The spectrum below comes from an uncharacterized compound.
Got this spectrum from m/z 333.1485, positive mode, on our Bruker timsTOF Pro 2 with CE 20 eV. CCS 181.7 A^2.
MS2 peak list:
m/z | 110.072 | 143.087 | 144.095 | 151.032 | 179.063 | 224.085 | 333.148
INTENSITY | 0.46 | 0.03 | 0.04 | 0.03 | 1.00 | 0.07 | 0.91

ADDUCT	[M+H]+
FRAGMENTS	224.085 C12H15ClNO+, 179.063 C11H12Cl+, 144.095 C11H12+, 110.072 C5H8N3+
FORMULA	C17H21ClN4O
RDBE	9
SMILES	Cc1nnc(C(C)NC(=O)C2(c3cccc(Cl)c3)CC(C)C2)[nH]1
NAME	1-(3-chlorophenyl)-3-methyl-N-[1-(5-methyl-4H-1,2,4-triazol-3-yl)ethyl]cyclobutane-1-carboxamide
